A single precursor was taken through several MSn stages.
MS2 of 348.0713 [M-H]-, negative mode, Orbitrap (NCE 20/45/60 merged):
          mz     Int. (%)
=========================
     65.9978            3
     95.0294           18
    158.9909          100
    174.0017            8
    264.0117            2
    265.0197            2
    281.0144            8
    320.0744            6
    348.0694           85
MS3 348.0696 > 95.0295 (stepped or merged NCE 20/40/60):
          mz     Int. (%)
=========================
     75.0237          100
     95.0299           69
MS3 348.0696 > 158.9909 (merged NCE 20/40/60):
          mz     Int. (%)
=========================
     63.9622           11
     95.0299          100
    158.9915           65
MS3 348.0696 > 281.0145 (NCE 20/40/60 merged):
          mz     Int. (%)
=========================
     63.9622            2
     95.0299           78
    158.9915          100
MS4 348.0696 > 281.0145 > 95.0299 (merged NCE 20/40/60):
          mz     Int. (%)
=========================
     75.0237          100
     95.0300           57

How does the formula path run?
C17H15FNO4S- -(C11H11NO4S)-> C6H4F-
C17H15FNO4S- -(C2H8FO)-> C15H7NO3S-
Which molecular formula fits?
C17H16FNO4S
Write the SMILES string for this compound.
O=S(=O)(Nc1ccc2c(c1)OC1(CCCC1)O2)c1ccc(F)cc1
